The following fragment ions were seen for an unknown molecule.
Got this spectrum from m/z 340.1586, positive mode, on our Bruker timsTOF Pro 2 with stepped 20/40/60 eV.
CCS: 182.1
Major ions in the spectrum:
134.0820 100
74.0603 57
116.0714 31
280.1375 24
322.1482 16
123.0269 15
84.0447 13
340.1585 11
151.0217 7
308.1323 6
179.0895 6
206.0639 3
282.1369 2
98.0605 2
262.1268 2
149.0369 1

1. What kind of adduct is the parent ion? [M+H]+
2. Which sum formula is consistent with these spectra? C17H25NO4S
3. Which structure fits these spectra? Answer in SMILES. COC(=O)C(C)(CO)NC(=O)CSc1ccc(C(C)(C)C)cc1
